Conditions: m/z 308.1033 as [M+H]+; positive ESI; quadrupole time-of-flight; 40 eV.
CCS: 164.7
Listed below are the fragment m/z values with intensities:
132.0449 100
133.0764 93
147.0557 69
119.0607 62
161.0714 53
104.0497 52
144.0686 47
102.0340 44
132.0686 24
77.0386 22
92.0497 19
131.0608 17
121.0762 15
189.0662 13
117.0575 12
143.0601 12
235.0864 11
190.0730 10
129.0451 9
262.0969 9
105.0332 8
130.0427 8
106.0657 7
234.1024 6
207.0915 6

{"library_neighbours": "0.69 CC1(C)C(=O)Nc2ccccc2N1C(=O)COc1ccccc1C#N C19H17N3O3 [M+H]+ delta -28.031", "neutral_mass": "307.0957", "formula": "C17H13N3O3", "fragments": "161.0714 C9H9N2O+, 147.0557 C8H7N2O+, 133.0764 C8H9N2+, 132.0449 C8H6NO+, 119.0607 C7H7N2+", "diagnostic_ions": "77.0386 = phenyl", "groups": "amide, lactam, nitrile, benzene ring", "smiles": "N#Cc1ccccc1OCC(=O)N1CC(=O)Nc2ccccc21"}
